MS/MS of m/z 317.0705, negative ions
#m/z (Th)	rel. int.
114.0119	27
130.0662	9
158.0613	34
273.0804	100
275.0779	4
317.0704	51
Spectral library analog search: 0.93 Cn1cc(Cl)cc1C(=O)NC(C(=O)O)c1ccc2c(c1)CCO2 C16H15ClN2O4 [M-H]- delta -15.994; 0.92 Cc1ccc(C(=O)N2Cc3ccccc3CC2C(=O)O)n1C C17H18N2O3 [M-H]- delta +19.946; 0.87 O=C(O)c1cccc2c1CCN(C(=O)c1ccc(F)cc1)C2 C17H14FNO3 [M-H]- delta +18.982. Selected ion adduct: [M-H]-. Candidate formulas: C16H15ClN2O3 (+2.1 ppm), C7H20ClN6O2PS (-5.3 ppm), C10H13F2N6O2P (-8.8 ppm); 76 CHNOPSFCl formulas within 10 ppm. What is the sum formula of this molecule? C16H15ClN2O3. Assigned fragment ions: 273.0804 C15H14ClN2O-; 158.0613 C10H8NO-; 130.0662 C9H8N-; 114.0119 C5H5ClN-. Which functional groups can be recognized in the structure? carboxylic acid, amide, benzene ring, aryl chloride. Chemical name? 2-(4-chloro-1-methyl-1H-pyrrole-2-carbonyl)-1,2,3,4-tetrahydroisoquinoline-3-carboxylic acid. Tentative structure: Cn1cc(Cl)cc1C(=O)N1Cc2ccccc2CC1C(=O)O. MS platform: Bruker timsTOF Pro 2. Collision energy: 20 eV. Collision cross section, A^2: 174.5.
